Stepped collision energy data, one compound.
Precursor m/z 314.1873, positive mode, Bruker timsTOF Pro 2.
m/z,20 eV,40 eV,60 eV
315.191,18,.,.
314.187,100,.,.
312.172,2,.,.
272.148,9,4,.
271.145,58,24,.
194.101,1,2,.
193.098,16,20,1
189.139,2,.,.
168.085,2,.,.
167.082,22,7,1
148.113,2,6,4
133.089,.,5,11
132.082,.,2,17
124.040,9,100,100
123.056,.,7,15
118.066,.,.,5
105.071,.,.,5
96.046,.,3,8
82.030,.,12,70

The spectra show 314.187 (C18H24N3O2+) as the strongest signal at low energy, with 124.040 (C6H6NO2+) taking its place at high energy.
adduct	[M+H]+
fragments	271.145 C16H19N2O2+; 193.098 C10H13N2O2+; 167.082 C8H11N2O2+; 133.089 C9H11N+; 132.082 C9H10N+; 124.040 C6H6NO2+; 123.056 C6H7N2O+; 82.030 C4H4NO+
formula	C18H23N3O2
smiles	Cc1ccc(C)c(N2CCN(C(=O)c3nc(C)oc3C)CC2)c1
